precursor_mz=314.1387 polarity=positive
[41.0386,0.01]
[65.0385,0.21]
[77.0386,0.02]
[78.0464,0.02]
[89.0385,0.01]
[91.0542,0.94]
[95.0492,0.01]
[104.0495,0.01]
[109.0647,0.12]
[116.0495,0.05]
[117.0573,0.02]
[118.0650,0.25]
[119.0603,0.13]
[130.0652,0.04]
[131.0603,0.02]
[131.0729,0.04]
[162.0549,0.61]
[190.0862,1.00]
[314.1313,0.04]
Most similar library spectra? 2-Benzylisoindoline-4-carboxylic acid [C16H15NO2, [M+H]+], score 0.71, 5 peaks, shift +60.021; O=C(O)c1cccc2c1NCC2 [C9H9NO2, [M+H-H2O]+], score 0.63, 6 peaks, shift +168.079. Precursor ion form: [M+H]+. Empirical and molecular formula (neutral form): C18H19NO4. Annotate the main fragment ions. 190.0862 C11H12NO2+; 162.0549 C9H8NO2+; 118.0650 C8H8N+; 91.0542 C7H7+; 65.0385 C5H5+. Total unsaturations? 10. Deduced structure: COc1ccccc1OCCCn1c(=O)oc2ccc(C)cc21. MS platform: Orbitrap ID-X, MSn scans merged into one pseudo-MS2. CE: stepped or merged NCE 15/20/40/60.
